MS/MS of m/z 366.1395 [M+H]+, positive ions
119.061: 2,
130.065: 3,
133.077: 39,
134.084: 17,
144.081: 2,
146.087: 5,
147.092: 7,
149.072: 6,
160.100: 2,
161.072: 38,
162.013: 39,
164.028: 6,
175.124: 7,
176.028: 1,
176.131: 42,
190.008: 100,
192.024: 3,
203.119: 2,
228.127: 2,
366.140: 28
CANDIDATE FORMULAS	C14H14F3N9 (-0.6 ppm), C19H19N5OS (+3.3 ppm), C10H23Cl2F2N7O (+3.6 ppm), C14H27Cl2F2NO3 (-3.8 ppm), C9H25Cl2N7O4 (-6.3 ppm); 88 CHNOPSFCl formulas within 10 ppm
FORMULA	C19H19N5OS
FRAGMENTS	190.008 C8H4N3OS+, 176.131 C11H16N2+, 162.013 C7H4N3S+, 161.072 C9H9N2O+, 133.077 C8H9N2+
SMILES	c1ccnc(-c2ncc(C(=O)N3CC(C)CN(C)c4ccccc43)s2)n1
NAME	1,3-dimethyl-5-[2-(pyrimidin-2-yl)-1,3-thiazole-5-carbonyl]-2,3,4,5-tetrahydro-1H-1,5-benzodiazepine
INSTRUMENT	Bruker timsTOF Pro 2
COLLISION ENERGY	40 eV
CCS	184.1
